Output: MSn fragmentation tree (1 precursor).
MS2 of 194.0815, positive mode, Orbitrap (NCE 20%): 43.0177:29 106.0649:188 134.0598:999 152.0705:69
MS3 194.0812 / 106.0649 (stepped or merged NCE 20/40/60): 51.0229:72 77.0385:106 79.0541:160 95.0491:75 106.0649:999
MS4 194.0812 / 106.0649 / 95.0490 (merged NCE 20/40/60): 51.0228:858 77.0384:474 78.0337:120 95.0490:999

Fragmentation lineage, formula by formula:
C10H12NO3+, minus C3H4O3 gives C7H8N+
Q: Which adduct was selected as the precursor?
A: [M+H]+
Q: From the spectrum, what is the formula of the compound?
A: C10H11NO3
Q: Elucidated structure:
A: C(C(=O)O)c1ccccc1NC(C)=O
Q: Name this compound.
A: 2-(2-acetamidophenyl)acetic acid
